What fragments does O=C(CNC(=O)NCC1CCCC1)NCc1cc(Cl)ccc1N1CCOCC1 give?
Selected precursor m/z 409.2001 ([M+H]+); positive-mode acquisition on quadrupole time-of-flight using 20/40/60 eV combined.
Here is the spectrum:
strong (>30%): 198.068 [C10H13ClNO+] 210.068 [C11H13ClNO+] 284.116 [C13H19ClN3O2+] 409.201 [C20H30ClN4O3+]
medium (5-30%): 180.058 [C10H11ClN+] 182.073 [C10H13ClN+]
CCS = 196.1
